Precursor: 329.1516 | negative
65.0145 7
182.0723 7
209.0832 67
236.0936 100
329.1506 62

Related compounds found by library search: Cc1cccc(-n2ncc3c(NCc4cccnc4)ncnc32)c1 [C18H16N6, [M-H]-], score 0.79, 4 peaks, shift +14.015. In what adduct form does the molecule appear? [M-H]-. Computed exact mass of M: 330.1593. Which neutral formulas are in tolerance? C15H23FN2O5 (-0.7 ppm), C19H18N6 (-1.3 ppm), C17H27ClO4 (-2.8 ppm); 24 CHNOPSFCl formulas within 5 ppm. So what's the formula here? C19H18N6. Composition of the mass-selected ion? C19H17N6-. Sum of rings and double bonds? 14. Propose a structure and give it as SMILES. n1cnc2c(cnn2-c2ccc(C)c(C)c2)c1NCc1ccccn1. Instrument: Orbitrap ID-X, MSn scans merged into one pseudo-MS2. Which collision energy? NCE 20/40/60 merged.
